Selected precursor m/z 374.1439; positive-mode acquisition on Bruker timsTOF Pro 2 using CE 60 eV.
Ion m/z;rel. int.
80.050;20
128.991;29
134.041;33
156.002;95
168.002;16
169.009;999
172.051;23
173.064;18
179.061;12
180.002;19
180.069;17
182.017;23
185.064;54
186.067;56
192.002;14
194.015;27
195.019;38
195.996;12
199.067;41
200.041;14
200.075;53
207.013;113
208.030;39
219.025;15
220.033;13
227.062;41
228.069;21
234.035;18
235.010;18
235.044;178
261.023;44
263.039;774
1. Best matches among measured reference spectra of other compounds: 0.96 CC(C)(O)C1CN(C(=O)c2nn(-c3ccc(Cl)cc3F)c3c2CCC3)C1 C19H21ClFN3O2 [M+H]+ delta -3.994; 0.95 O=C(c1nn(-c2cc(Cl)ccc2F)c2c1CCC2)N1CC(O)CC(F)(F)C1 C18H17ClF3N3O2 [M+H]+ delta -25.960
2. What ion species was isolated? [M+H]+
3. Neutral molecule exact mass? 373.1357
4. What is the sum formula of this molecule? C20H21ClFN3O
5. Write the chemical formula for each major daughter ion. 263.039 C13H9ClFN2O+; 261.023 C13H7ClFN2O+; 235.044 C12H9ClFN2+; 207.013 C10H5ClFN2+; 200.075 C12H9FN2+; 199.067 C12H8FN2+; 185.064 C12H8FN+
6. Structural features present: amide, benzene ring, pyrrolidine, pyrazole, aryl fluoride, aryl chloride
7. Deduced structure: O=C(c1nn(-c2ccc(Cl)cc2F)c2c1CCC2)N1CCCC1C1CC1
